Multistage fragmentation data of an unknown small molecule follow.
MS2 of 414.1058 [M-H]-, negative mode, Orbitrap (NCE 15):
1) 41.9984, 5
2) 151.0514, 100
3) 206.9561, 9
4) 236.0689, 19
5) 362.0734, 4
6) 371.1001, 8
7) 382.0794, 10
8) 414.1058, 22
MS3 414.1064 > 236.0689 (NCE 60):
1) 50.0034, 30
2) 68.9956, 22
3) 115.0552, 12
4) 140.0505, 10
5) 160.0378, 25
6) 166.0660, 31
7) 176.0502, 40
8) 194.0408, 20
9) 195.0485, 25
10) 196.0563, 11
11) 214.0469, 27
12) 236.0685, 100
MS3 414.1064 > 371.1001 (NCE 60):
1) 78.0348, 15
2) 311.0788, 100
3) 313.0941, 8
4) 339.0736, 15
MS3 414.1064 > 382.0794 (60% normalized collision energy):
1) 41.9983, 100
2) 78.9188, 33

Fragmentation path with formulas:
C21H15F3N3O3- -(C8H6N2O3)-> C13H9F3N-
C21H15F3N3O3- -(CHNO)-> C20H14F3N2O2-
C21H15F3N3O3- -(CH4O)-> C20H11F3N3O2-
Neutral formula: C21H16F3N3O3
Known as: S1P1 Agonist III
Top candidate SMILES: COc1ccncc1C(=O)NC(=O)Nc1ccc(-c2ccccc2)c(C(F)(F)F)c1
